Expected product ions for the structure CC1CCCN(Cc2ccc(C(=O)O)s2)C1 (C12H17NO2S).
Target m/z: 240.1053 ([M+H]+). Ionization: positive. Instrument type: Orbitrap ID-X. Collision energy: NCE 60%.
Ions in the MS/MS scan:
113.0059	999
141.0011	896
97.0109	637
85.0109	224
53.0387	157
44.9795	87
68.9795	36
98.0967	29
100.1126	25
